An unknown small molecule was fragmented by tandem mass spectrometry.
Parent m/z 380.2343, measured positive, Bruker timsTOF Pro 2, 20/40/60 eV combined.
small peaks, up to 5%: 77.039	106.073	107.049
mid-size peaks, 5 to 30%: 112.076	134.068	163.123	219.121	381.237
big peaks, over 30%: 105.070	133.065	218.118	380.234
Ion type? [M+H]+. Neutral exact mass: 379.2260. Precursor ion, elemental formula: C23H30N3O2+. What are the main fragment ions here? 218.118 C13H16NO2+, 163.123 C10H15N2+, 133.065 C9H9O+, 112.076 C6H10NO+, 107.049 C7H7O+, 105.070 C8H9+. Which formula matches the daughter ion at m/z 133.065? C9H9O+. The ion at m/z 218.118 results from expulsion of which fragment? C10H14N2. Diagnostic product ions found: 77.039 = phenyl. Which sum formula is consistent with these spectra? C23H29N3O2. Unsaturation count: 11. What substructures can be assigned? amide, tertiary amine, aniline nitrogen, benzene ring, piperazine. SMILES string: CC(CNC(=O)C1COc2ccccc2C1)N1CCN(c2ccccc2)CC1. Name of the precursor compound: N-[2-(4-phenylpiperazin-1-yl)propyl]-3,4-dihydro-2H-1-benzopyran-3-carboxamide.
